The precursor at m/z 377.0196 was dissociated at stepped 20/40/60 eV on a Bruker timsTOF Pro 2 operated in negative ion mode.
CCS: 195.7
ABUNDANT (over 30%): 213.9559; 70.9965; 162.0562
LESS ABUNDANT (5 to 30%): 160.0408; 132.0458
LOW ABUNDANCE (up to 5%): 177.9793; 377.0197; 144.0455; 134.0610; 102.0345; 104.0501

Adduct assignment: [M-H]-
What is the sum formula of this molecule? C17H15ClN2O2S2
Proposed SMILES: Cc1nc(-c2ccc(Cl)s2)sc1C(=O)NCc1cccc(CO)c1
